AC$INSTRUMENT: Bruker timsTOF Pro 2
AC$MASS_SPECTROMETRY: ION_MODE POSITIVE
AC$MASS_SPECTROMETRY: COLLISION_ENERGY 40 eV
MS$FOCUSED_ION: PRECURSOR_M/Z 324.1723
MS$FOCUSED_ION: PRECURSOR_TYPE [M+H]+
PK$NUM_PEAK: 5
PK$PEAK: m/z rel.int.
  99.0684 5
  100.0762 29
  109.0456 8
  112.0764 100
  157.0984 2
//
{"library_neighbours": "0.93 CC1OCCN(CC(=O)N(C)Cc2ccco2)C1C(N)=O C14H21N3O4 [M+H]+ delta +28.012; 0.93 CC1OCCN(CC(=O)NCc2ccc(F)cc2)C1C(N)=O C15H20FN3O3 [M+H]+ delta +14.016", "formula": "C16H22FN3O3", "fragments": "112.0764 C6H10NO+; 109.0456 C7H6F+; 100.0762 C5H10NO+", "groups": "amide; tertiary amine; benzene ring; morpholine; aryl fluoride", "smiles": "CC1OCCN(CC(=O)N(C)Cc2ccc(F)cc2)C1C(N)=O", "name": "(2R,3S)-4-({[(4-fluorophenyl)methyl](methyl)carbamoyl}methyl)-2-methylmorpholine-3-carboxamide"}
